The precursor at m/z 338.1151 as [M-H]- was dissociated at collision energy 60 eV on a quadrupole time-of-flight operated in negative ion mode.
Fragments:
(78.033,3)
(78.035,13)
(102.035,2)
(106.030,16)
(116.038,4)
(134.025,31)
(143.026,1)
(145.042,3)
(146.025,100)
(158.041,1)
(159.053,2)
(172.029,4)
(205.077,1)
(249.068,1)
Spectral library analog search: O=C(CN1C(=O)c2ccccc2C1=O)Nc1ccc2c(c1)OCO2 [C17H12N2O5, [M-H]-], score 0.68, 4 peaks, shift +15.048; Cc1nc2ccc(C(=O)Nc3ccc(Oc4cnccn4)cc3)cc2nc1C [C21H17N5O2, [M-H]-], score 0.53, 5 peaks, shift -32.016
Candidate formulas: C11H23ClN5O3P (-1.0 ppm), C18H17N3O4 (+1.4 ppm), C11H14FN9O3 (+5.9 ppm); 62 CHNOPSFCl formulas within 10 ppm
What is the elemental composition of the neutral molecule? C18H17N3O4
Exercise: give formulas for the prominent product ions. 172.029 C9H4N2O2-, 146.025 C8H4NO2-, 134.025 C7H4NO2-, 116.038 C7H4N2-, 106.030 C6H4NO-, 78.035 C5H4N-
Report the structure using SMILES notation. C(CO)Oc1ccc(NC(=O)c2ccccc2-c2nc(C)no2)cc1
